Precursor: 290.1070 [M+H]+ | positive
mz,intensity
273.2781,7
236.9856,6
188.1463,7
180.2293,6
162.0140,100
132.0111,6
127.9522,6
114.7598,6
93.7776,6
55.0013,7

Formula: C13H15N5OS
Fragments: 162.0140 C7H4N3S+
Smiles: NCC1CCCN1C(=O)c1cnc(-c2ncccn2)s1
Instrument: Bruker timsTOF Pro 2
Collision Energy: 40 eV
Ccs: 250.7
